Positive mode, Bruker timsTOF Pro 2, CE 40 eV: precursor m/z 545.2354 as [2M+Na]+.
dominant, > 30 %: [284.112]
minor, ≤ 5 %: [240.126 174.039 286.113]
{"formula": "C12H15N5O2", "groups": "amide", "smiles": "N(C)(Cc1nnc[nH]1)C(=O)c1onc2c1CCCC2", "name": "N-methyl-N-[(4H-1,2,4-triazol-3-yl)methyl]-4,5,6,7-tetrahydro-2,1-benzoxazole-3-carboxamide"}
